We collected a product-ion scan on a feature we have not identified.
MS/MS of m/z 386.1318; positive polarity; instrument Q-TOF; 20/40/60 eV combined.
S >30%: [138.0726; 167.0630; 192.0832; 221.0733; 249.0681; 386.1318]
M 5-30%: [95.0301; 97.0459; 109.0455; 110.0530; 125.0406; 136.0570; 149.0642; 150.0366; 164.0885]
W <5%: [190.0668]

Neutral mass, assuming [M+H]+: 386.1318 - 1.0073 = 385.1245 Da.
Of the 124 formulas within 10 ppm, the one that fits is C20H17F2N3O3 (+1.9 ppm, RDBE 13).
So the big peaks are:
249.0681 C12H10FN2O3+, loss of C8H8FN
190.0668 C11H9FNO+, loss of C9H9FN2O2
Structural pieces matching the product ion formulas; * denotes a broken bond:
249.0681 *C(=O)CC(*)c1nc(COc2cccc(F)c2)no1
190.0668 *C1CC(=O)N(c2ccc(F)c(C)c2)C1
The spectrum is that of 1-(4-fluoro-3-methylphenyl)-4-{3-[(3-fluorophenoxy)methyl]-1,2,4-oxadiazol-5-yl}pyrrolidin-2-one, C20H17F2N3O3, SMILES c1(C)cc(N2CC(c3nc(COc4cccc(F)c4)no3)CC2=O)ccc1F.
Mirror-image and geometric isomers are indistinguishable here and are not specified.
